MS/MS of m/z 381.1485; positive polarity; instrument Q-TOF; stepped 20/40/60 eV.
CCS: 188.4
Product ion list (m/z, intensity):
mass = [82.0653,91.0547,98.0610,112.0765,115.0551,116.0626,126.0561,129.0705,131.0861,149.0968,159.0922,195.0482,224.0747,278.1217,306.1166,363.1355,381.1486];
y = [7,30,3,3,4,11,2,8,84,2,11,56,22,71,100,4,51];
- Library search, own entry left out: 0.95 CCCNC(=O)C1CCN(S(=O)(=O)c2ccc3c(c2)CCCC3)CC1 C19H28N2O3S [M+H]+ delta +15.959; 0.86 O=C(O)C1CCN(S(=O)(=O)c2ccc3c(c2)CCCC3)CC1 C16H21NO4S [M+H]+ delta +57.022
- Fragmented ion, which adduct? [M+H]+
- Formulas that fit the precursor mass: C18H24N2O5S (+1.7 ppm), C15H28ClF3O3S (+3.3 ppm), C11H21FN8O4S (+5.7 ppm), C23H24O3S (-8.9 ppm); 119 CHNOPSFCl formulas within 10 ppm
- Formula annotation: C18H24N2O5S
- Detected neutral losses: C2H5NO2 (glycine) to 306.1166
- Notable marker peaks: 91.0547 = benzyl/tropylium
- Canonical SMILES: c12ccc(S(=O)(=O)N3CCC(C(=O)NCC(=O)O)CC3)cc1CCCC2
- Name: 2-{[1-(5,6,7,8-tetrahydronaphthalene-2-sulfonyl)piperidin-4-yl]formamido}acetic acid
